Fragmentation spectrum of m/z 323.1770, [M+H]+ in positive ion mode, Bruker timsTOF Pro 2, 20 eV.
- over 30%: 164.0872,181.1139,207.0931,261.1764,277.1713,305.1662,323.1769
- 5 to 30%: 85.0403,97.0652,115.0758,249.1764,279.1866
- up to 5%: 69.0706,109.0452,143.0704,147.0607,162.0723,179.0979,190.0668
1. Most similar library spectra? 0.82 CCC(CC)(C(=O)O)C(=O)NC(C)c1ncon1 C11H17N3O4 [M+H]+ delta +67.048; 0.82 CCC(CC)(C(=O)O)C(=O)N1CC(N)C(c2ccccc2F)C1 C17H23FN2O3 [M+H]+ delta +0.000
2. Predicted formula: C17H23FN2O3
3. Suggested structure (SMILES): CCC(CC)(C(=O)O)C(=O)N1CC(N)C(c2cccc(F)c2)C1
